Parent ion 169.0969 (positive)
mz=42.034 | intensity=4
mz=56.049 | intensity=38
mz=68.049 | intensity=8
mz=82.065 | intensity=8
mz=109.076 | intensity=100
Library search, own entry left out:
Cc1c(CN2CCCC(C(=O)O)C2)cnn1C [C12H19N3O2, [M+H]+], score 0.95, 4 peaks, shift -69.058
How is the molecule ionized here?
[M+H]+
Neutral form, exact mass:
168.0899
Molecular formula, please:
C8H12N2O2
Calculated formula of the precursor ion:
C8H13N2O2+
Product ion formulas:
109.076 C6H9N2+
Canonical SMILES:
Cc1c(CCC(=O)O)cnn1C
Which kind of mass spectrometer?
Orbitrap ID-X
CE:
NCE 60%
